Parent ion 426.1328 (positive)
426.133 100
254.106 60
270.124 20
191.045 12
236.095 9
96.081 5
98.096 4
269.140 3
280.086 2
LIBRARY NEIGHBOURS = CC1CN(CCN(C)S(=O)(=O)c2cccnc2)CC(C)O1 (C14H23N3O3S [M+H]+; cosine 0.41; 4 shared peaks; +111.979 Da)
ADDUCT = [M+H]+
FORMULA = C21H20ClN5O3
FRAGMENTS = 270.124 C15H16N3O2+, 254.106 C12H17ClN3O+, 236.095 C12H15ClN3+, 98.096 C6H12N+, 96.081 C6H10N+
SMILES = O=C(NCC1CCCN(C(=O)c2n[nH]c3ccccc3c2=O)C1)c1ccncc1Cl
INSTRUMENT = Orbitrap ID-X
COLLISION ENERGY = 20% (normalized)
